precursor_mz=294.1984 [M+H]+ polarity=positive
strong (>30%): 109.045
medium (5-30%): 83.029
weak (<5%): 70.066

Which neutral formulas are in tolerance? C18H28ClN (+0.3 ppm), C16H24FN3O (+2.7 ppm), C16H27N3S (-4.9 ppm), C19H23N3 (+6.6 ppm), C13H28FN3OS (-8.8 ppm); 10 CHNOPSFCl formulas within 10 ppm. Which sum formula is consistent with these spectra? C16H24FN3O. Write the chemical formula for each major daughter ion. 109.045 C7H6F+. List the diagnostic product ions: 109.045 = fluorobenzyl, 70.066 = pyrrolinium (proline/pyrrolidine immonium). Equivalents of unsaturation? 6. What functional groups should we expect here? secondary amine; urea; benzene ring; pyrrolidine; aryl fluoride. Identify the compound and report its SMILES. CCNC(=O)N1CCC(NCC(C)c2ccc(F)cc2)C1. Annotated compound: N-ethyl-3-{[2-(4-fluorophenyl)propyl]amino}pyrrolidine-1-carboxamide. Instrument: Bruker timsTOF Pro 2. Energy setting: 60 eV. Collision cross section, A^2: 170.2.
